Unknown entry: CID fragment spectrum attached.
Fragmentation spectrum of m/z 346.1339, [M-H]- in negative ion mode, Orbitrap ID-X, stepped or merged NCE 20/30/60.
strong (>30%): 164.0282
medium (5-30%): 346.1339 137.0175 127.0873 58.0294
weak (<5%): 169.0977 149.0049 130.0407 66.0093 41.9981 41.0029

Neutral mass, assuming [M-H]-: 346.1339 + 1.0073 = 347.1412 Da.
My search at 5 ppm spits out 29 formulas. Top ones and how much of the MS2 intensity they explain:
C15H23ClFN3O3 -0.1 ppm, 98%
C16H21N5O2S -1.2 ppm, 100%
C8H20ClF2N9O2 +4.4 ppm, 96%
C13H22FN5O3S -4.5 ppm, 100%
Parsimony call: C16H21N5O2S (-1.2 ppm, RDBE 9) beats C13H22FN5O3S, which covers the fragments equally but needs more heteroatom kinds.
Explained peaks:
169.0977 C8H13N2O2-, loss of C8H7N3S
164.0282 C7H6N3S-, loss of C9H14N2O2
137.0175 C6H5N2S-, loss of C10H15N3O2
127.0873 C6H11N2O-, loss of C10H9N3OS
58.0294 C2H4NO-, loss of C14H16N4OS
Here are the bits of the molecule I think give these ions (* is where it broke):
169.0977 *CC(=O)N1CCN(C(C)=O)CC1
164.0282 *Nc1ncnc2scc(C)c12
137.0175 *c1csc2ncnc(*)c12
127.0873 *N1CCN(C(C)=O)CC1
Output: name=1-(4-acetylpiperazin-1-yl)-3-({5-methylthieno[2,3-d]pyrimidin-4-yl}amino)propan-1-one; formula=C16H21N5O2S; smiles=CC(=O)N1CCN(C(=O)CCNc2ncnc3scc(C)c23)CC1
